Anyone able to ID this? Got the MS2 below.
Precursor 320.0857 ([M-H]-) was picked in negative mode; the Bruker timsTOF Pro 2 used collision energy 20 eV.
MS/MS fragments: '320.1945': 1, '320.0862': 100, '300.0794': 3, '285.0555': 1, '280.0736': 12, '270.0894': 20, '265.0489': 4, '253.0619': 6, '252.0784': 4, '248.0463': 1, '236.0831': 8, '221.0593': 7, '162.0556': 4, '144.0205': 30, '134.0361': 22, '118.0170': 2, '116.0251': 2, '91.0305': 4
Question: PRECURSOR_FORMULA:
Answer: C15H12F2N3O3-
Question: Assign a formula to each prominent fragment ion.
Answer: 280.0736 C15H10N3O3-, 270.0894 C14H12N3O3-, 134.0361 C6H4N3O-
Question: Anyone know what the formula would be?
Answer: C15H13F2N3O3
Question: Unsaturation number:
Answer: 10
Question: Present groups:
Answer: amide; methoxy; nitrile; benzene ring
Question: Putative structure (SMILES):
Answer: COc1cccc(CNC(=O)c2cc(C#N)c[nH]2)c1OC(F)F
